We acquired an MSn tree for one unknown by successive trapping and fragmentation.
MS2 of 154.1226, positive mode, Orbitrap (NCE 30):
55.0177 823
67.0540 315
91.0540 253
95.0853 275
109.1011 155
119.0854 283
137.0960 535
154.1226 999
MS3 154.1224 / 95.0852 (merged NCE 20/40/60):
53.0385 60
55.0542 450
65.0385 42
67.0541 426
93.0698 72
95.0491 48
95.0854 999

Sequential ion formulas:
C9H16NO+, minus C2H5NO gives C7H11+
Q: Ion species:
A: [M+H-H2O]+
Q: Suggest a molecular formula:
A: C9H17NO2
Q: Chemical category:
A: Amino acids, peptides, and analogues
Q: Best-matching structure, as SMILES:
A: NCC1(CC(=O)O)CCCCC1
Q: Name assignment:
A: gabapentin
